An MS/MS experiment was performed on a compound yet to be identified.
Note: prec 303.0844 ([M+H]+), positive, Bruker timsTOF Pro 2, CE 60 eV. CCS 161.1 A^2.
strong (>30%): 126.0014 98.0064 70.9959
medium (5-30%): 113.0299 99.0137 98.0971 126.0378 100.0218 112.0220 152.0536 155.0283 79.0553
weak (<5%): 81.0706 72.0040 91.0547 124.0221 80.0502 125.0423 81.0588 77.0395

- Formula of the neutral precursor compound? C12H18N2O3S2
- Report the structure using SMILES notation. Cc1ncsc1C(=O)N1CCCCC(S(C)(=O)=O)C1
